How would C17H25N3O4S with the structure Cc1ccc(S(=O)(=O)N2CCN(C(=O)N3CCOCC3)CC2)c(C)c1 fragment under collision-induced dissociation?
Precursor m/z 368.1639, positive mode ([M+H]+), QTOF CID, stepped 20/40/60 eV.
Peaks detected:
[70.029,363] (C3H4NO+)
[77.038,47] (C6H5+)
[79.054,54]
[103.055,45] (C8H7+)
[105.070,470] (C8H9+)
[114.055,999] (C5H8NO2+)
[169.033,121] (C8H9O2S+)
[281.096,731] (C13H17N2O3S+)
[283.095,57]
[368.164,667] (C17H26N3O4S+)
CCS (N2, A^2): 183.5
